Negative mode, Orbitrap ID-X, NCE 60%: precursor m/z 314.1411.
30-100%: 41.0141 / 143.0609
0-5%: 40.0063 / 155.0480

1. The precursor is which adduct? [M-H]-
2. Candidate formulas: C19H17N5 (-0.1 ppm), C11H18F5N5 (+0.4 ppm), C8H22FN7O3S (-1.6 ppm), C10H23ClFN5O3 (+3.3 ppm); 18 CHNOPSFCl formulas within 5 ppm
3. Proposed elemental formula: C19H17N5
4. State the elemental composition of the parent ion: C19H16N5-
5. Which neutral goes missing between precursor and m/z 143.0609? C10H9N3
6. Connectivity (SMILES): CC(N=C(NC#N)Nc1cccc2ncccc12)c1ccccc1
